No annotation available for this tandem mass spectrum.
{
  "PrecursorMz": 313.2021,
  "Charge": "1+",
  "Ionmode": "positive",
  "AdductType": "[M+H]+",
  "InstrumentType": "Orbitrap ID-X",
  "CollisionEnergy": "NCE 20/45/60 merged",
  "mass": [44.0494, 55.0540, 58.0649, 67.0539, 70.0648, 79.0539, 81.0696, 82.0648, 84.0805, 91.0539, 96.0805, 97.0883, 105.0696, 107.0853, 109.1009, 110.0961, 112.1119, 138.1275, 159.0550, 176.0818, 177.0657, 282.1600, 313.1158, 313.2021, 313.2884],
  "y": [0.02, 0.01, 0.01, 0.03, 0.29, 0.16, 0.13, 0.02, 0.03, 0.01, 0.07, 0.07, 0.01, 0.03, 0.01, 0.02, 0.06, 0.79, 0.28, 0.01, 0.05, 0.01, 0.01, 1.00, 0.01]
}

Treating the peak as [M+H]+ leaves a neutral of 313.2021 - 1.0073 = 312.1948 Da.
Against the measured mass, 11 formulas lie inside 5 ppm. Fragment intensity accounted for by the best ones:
C18H24N4O -0.6 ppm, 98%
C13H24F4N4 +3.6 ppm, 73%
C15H25FN4O2 -4.3 ppm, 83%
C11H21FN10 +4.3 ppm, 83%
C18H24N4O explains m/z 159.0550 as C9H7N2O+, a fragment for which C11H21FN10 has no subformula.
Final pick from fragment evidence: C18H24N4O, at -0.6 ppm, RDBE 9.
Diagnostic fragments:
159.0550 C9H7N2O+, loss of C9H18N2
138.1275 C9H16N+, loss of C9H9N3O
112.1119 C7H14N+, loss of C11H11N3O
97.0883 C6H11N+, loss of C12H14N3O
96.0805 C6H10N+, loss of C12H15N3O
81.0696 C6H9+, loss of C12H16N4O
79.0539 C6H7+, loss of C12H18N4O
70.0648 C4H8N+, loss of C14H17N3O
Substructures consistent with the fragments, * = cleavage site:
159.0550 *C(=O)c1nn(C)c2ccccc12
138.1275 *C1CC2CCCC(C1)N2C
97.0883 *C1CCCC(*)N1C
96.0805 *C1CCCC(*)N1C
Class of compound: Organoheterocyclic compounds > Benzopyrazoles > Indazoles
Answer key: exo-Granisetron (C18H24N4O); SMILES Cn1nc(C(=O)NC2CC3CCCC(C2)N3C)c2ccccc21
